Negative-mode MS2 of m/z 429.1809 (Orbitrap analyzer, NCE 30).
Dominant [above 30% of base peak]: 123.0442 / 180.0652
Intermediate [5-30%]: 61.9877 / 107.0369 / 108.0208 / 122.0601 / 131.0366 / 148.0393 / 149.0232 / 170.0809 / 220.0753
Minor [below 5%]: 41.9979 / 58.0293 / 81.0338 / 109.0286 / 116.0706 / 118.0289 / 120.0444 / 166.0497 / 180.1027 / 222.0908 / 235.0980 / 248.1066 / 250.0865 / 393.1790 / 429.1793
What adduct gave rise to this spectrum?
[M-H]-
What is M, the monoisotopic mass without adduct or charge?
430.1893
Looking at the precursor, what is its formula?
C26H25N2O4-
What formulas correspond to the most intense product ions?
180.0652 C9H10NO3-; 123.0442 C7H7O2-; 122.0601 C7H8NO-
Any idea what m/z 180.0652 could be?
C9H10NO3-
Neutral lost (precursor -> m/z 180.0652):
C17H15NO
Can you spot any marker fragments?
41.9979 = cyanate
Predicted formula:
C26H26N2O4
Anyone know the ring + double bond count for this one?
15
Substructure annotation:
amide; methoxy; benzene ring; indole
Canonical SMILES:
COc1ccc(C(CNC(=O)COc2ccccc2OC)c2c[nH]c3ccccc23)cc1
